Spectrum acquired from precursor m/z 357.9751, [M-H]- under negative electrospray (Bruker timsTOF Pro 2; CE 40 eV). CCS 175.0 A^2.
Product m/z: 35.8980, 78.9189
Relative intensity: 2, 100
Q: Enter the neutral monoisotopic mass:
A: 358.9827
Q: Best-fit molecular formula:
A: C13H14BrNO4S
Q: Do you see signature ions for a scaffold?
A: 78.9189 = bromide
Q: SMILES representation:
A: CC1=CCCN(S(=O)(=O)c2ccc(C(=O)O)c(Br)c2)C1
